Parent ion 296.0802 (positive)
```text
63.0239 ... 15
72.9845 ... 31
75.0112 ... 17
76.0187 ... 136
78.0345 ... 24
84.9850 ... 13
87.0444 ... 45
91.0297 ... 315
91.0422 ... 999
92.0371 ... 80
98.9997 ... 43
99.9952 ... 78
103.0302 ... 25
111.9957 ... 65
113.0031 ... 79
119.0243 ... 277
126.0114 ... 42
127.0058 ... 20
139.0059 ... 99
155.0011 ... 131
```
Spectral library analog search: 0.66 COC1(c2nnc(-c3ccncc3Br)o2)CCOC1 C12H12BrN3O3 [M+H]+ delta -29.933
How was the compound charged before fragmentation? [M+H]+
Give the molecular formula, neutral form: C13H14ClN3O3
Elemental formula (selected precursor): C13H15ClN3O3+
Peak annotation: 119.0243 C6H3N2O+; 111.9957 C5H3ClN+; 92.0371 C5H4N2+; 91.0297 C5H3N2+; 76.0187 C5H2N+
Degrees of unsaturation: 8
Can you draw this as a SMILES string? CCOC1(c2nnc(-c3ccncc3Cl)o2)CCOC1
Instrument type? Bruker timsTOF Pro 2
Energy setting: 60 eV
CCS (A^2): 173.1
